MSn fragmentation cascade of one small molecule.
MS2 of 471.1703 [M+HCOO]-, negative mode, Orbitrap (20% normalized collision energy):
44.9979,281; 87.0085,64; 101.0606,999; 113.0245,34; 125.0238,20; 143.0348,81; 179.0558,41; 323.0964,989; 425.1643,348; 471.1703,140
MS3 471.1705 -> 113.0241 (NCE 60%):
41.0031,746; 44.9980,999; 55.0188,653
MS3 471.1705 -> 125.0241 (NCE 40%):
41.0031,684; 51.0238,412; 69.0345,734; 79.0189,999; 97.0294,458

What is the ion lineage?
C18H31O14- -(C13H26O11)-> C5H5O3-
C18H31O14- -(C12H26O11)-> C6H5O3-
Formula: C17H30O12
Smiles: CCC(C)C(=O)OC1C(OC2OC(CO)C(O)C(O)C2O)OC(CO)C(O)C1O
